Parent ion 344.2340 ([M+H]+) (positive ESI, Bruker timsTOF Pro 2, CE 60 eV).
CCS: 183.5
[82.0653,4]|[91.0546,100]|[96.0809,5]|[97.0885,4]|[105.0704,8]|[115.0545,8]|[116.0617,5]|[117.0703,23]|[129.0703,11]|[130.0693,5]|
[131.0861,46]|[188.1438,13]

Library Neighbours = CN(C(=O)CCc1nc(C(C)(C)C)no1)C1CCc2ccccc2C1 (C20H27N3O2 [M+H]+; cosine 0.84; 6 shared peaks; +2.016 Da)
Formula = C20H29N3O2
Fragments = 188.1438 C13H18N+, 131.0861 C10H11+, 129.0703 C10H9+, 117.0703 C9H9+, 116.0617 C9H8+, 115.0545 C9H7+, 105.0704 C8H9+, 91.0546 C7H7+
Rdbe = 8
Name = 1-(4-acetylpiperazin-1-yl)-2-(3-benzyl-2-methylpyrrolidin-1-yl)ethan-1-one
Smiles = CC(=O)N1CCN(C(=O)CN2CCC(Cc3ccccc3)C2C)CC1
